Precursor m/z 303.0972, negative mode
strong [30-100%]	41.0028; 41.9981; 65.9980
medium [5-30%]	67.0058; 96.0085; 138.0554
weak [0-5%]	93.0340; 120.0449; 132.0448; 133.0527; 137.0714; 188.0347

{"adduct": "[M-H]-", "formula": "C15H16N2O5", "diagnostic_ions": "41.9981 = cyanate", "groups": "carboxylic acid, amide, furan", "smiles": "CC(C)c1cc(C(=O)N2CCc3occc3C2C(=O)O)on1", "instrument": "Orbitrap ID-X", "collision_energy": "60% (normalized)"}
